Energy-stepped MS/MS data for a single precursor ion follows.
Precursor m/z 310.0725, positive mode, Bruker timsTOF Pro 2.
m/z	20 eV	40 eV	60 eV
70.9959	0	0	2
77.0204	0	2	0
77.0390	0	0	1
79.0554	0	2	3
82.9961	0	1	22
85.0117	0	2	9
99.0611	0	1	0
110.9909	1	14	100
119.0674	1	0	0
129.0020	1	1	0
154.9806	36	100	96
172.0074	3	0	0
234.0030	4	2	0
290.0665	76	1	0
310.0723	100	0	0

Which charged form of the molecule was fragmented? [M+H]+. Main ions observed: 290.0665 C12H14F2NO3S+; 154.9806 C6H3O3S+. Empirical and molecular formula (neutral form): C12H14F3NO3S. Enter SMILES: CCC(C)C(NC(=O)c1ccc(C(=O)O)s1)C(F)(F)F.
